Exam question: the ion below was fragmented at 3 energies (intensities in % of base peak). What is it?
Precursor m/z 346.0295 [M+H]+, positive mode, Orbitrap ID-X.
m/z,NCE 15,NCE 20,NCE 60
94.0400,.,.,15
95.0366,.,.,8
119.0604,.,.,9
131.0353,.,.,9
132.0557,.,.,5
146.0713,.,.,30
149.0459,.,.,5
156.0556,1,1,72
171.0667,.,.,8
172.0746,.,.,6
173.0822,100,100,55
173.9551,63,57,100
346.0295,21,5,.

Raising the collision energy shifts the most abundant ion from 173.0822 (C9H9N4+) to 173.9551 (C5H5BrNO+).
Label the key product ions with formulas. 173.9551 C5H5BrNO+; 173.0822 C9H9N4+; 156.0556 C9H6N3+; 146.0713 C8H8N3+; 94.0400 C4H4N3+
Neutral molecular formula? C14H12BrN5O
Best-matching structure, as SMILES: c1nccc(OC2CCN(c3nccnc3C#N)C2)c1Br
